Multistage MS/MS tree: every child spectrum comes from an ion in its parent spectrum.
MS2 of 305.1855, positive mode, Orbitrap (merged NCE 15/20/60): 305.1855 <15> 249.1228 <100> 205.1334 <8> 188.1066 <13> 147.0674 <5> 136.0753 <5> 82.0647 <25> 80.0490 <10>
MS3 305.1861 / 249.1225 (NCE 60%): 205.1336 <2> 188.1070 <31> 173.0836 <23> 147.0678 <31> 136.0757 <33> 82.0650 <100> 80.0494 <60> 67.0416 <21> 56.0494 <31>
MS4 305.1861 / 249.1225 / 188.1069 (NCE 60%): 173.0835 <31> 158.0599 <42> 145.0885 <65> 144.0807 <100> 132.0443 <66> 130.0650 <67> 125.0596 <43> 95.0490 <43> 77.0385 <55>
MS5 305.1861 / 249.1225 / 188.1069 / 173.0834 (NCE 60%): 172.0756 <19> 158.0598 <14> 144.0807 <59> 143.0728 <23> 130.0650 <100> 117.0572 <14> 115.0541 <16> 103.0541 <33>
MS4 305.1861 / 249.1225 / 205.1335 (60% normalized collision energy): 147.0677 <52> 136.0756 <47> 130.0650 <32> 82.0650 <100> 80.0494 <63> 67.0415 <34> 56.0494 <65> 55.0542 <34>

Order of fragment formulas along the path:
C17H25N2O3+, minus C4H8 gives C13H17N2O3+, minus CH3NO2 gives C12H14NO+, minus CH3 gives C11H11NO+
C17H25N2O3+, minus C4H8 gives C13H17N2O3+, minus CO2 gives C12H17N2O+
Ionization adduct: [M+H]+
Molecular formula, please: C17H24N2O3
Deduced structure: COc1cccc(N2CC3CC2CN3C(=O)OC(C)(C)C)c1
